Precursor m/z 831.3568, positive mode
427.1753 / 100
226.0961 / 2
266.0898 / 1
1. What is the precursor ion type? [2M+Na]+
2. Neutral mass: 404.1848
3. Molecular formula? C23H24N4O3
4. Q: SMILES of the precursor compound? CC(CNC(=O)c1ccccc1)c1noc(C2CCN(Cc3ccccc3)C2=O)n1
5. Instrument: Bruker timsTOF Pro 2
6. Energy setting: stepped 20/40/60 eV
7. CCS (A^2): 276.6
